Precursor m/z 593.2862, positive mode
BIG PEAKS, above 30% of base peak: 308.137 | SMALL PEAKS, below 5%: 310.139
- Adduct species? [2M+Na]+
- Which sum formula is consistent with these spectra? C16H19N3O2
- Composition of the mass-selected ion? C32H38N6NaO4+
- Instrument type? Bruker timsTOF Pro 2
- Collision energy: 20 eV
- CCS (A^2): 262.1
